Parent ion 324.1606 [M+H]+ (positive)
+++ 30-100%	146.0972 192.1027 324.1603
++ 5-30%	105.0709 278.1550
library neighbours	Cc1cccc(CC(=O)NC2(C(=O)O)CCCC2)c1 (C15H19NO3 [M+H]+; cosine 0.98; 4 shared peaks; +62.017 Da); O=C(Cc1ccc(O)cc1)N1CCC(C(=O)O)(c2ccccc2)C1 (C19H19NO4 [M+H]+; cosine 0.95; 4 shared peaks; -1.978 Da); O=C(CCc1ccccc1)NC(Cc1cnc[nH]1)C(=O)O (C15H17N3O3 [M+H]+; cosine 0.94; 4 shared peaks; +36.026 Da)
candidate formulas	C14H23F2NO5 (-3.4 ppm), C20H21NO3 (+3.7 ppm), C18H23F2NS (+4.3 ppm), C13H26FN3OS2 (+9.9 ppm); 31 CHNOPSFCl formulas within 10 ppm
formula	C20H21NO3
groups	carboxylic acid, amide, benzene ring, pyrrolidine
smiles	C1N(C(=O)Cc2cccc(C)c2)CCC1(C(=O)O)c1ccccc1
name	1-[2-(3-methylphenyl)acetyl]-3-phenylpyrrolidine-3-carboxylic acid
instrument	Bruker timsTOF Pro 2
collision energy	20 eV
ccs	180.4
